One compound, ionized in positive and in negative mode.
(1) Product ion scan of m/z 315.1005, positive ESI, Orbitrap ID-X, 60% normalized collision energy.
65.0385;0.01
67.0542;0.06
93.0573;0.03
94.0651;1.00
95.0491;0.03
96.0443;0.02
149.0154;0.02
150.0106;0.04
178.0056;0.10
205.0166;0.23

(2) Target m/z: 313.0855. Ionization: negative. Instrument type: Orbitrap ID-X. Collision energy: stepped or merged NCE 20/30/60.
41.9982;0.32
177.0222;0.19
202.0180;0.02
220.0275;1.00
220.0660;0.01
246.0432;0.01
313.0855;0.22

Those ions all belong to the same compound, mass 314.0932 from 315.1005 as [M+H]+, 314.0928 from 313.0855 as [M-H]-.
Q: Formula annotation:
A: C16H15ClN4O
Q: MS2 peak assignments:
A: from the [M-H]- precursor, 220.0275 C10H7ClN3O-, 177.0222 C9H6ClN2-, 41.9982 CNO-
Q: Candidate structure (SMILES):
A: c1cc(Cl)cc(-c2[nH]ncc2C(=O)NC(C)c2ccc[nH]2)c1
